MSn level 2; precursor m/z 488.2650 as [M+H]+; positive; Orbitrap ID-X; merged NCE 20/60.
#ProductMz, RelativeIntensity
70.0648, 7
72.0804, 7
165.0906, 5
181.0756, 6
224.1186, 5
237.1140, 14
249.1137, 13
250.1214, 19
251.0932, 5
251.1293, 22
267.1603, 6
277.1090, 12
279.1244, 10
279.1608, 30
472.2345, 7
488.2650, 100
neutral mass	487.2583
precursor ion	C28H34N5O3+
fragments	279.1608 C17H19N4+, 277.1090 C16H13N4O+, 251.1293 C15H15N4+, 249.1137 C15H13N4+, 237.1140 C14H13N4+
formula	C28H33N5O3
rdbe	15
groups	amide; methoxy; aniline nitrogen; benzene ring; pyrimidine
smiles	CCN(CC)c1ncnc2c(-c3ccccc3)cn(CC(=O)NCCc3ccc(OC)c(OC)c3)c12
name	2-[4-(diethylamino)-7-phenyl-5H-pyrrolo[3,2-d]pyrimidin-5-yl]-N-[2-(3,4-dimethoxyphenyl)ethyl]acetamide
